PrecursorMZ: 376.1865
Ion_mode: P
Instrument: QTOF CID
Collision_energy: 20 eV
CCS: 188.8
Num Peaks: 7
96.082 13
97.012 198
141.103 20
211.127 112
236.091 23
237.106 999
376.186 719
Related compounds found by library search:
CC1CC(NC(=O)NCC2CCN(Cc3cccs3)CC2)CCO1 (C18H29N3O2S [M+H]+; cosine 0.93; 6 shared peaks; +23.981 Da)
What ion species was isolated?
[M+H]+
Mass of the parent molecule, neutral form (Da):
375.1781
Candidate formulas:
C12H31ClN5O4P (-2.7 ppm), C14H25F4N3O4 (+2.9 ppm), C20H26FN3OS (+3.1 ppm), C12H30FN5O3S2 (+4.8 ppm), C16H29N3O5S (-9.5 ppm); 69 CHNOPSFCl formulas within 10 ppm
What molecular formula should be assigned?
C20H26FN3OS
Elemental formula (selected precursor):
C20H27FN3OS+
Compute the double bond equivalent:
9
Write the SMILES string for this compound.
O=C(NCCc1ccccc1F)NCC1CCCN(Cc2cccs2)C1
